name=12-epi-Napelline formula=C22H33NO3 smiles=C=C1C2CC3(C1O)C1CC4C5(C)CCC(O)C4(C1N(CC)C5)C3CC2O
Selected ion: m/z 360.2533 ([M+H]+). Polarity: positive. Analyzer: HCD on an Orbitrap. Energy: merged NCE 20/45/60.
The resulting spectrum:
#1 56.0491;4%
#2 58.0648;8%
#3 79.0537;2%
#4 98.0960;3%
#5 107.0850;5%
#6 135.0800;2%
#7 145.1007;2%
#8 147.1163;2%
#9 342.2424;38%
#10 360.2528;100%
